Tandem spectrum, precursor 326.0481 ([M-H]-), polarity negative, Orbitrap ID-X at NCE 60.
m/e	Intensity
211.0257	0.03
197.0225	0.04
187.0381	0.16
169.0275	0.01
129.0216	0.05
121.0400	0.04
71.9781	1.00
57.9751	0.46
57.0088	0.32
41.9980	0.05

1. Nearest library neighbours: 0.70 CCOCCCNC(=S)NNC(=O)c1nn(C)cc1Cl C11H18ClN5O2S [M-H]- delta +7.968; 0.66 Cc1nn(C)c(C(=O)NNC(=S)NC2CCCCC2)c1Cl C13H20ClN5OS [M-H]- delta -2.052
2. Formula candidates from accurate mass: C12H14ClN5O2S (-0.9 ppm), C7H15Cl2N9S (+1.7 ppm), C8H17Cl2F2N3O4 (-3.2 ppm), C13H15ClN3O3P (+4.3 ppm); 42 CHNOPSFCl formulas within 5 ppm
3. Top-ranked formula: C12H14ClN5O2S
4. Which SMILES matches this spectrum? Cc1c(Cl)c(C(=O)NNC(=S)NCc2ccco2)nn1C
